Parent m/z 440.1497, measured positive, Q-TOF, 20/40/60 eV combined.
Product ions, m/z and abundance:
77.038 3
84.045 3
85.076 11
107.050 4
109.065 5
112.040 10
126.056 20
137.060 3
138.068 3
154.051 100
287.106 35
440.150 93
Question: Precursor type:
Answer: [M+H]+
Question: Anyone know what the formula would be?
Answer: C19H25N3O7S
Question: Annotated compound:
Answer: 1-{3-[4-(2,5-dimethoxybenzenesulfonyl)piperazin-1-yl]-3-oxopropyl}pyrrolidine-2,5-dione
Question: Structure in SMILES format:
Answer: COc1ccc(OC)c(S(=O)(=O)N2CCN(C(=O)CCN3C(=O)CCC3=O)CC2)c1
